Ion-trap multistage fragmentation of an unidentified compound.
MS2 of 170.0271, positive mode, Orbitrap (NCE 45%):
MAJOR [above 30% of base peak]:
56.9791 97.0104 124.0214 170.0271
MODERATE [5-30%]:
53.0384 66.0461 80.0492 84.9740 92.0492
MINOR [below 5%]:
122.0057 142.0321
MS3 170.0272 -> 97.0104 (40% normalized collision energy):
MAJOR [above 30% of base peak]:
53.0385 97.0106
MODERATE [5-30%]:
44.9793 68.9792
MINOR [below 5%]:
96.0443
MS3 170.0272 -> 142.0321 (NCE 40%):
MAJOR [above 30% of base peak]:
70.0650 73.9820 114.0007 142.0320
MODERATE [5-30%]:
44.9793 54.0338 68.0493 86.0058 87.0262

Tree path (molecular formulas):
C7H8NO2S+ -(CO)-> C6H8NOS+
{"adduct": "[M+H]+", "formula": "C7H7NO2S", "smiles": "O=C(O)c1csc(C2CC2)n1", "name": "2-Cyclopropylthiazole-4-carboxylic acid"}
